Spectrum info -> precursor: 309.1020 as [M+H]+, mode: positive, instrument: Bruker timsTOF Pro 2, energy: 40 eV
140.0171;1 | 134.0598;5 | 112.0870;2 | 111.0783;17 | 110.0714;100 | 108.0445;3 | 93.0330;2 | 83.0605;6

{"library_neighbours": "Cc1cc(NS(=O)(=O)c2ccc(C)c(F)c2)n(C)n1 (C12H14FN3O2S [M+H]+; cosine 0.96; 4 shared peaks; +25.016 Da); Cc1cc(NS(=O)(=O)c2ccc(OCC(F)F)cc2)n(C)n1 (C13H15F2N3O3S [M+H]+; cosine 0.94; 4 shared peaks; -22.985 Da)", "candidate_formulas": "C13H16N4O3S (+1.3 ppm), C9H15F2N6O2P (-4.8 ppm), C12H21Cl2F3O (+8.3 ppm); 55 CHNOPSFCl formulas within 10 ppm", "formula": "C13H16N4O3S", "fragments": "134.0598 C8H8NO+; 110.0714 C5H8N3+; 83.0605 C4H7N2+", "smiles": "CC(=O)Nc1ccc(S(=O)(=O)Nc2cc(C)nn2C)cc1", "name": "N-{4-[(1,3-dimethyl-1H-pyrazol-5-yl)sulfamoyl]phenyl}acetamide"}
